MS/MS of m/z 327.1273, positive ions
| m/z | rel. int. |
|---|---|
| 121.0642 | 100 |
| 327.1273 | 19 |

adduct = [M+H]+
candidate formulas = C17H18N4OS (-0.3 ppm), C18H24Cl2O (-1.2 ppm), C12H13F3N8 (-4.6 ppm); 27 CHNOPSFCl formulas within 5 ppm
formula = C17H18N4OS
diagnostic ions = 121.0642 = methoxybenzyl
groups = methoxy, thioether, benzene ring, pyrazole
smiles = c1cc(-n2nc(C)cc2C)nnc1SCc1ccc(OC)cc1
instrument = Orbitrap ID-X
collision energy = NCE 20
